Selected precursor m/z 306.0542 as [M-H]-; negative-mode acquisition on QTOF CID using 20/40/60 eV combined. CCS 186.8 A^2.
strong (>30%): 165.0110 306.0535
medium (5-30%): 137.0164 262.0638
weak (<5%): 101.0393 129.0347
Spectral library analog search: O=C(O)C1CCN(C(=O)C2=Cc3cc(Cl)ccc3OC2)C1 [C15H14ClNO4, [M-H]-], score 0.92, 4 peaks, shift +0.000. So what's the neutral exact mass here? 307.0611. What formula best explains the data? C15H14ClNO4. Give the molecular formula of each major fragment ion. 262.0638 C14H13ClNO2-; 165.0110 C9H6ClO-; 137.0164 C8H6Cl-. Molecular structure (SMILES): Cc1c(C(=O)N2CCC(C(=O)O)C2)oc2ccc(Cl)cc12. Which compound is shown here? 1-(5-chloro-3-methyl-1-benzofuran-2-carbonyl)pyrrolidine-3-carboxylic acid.
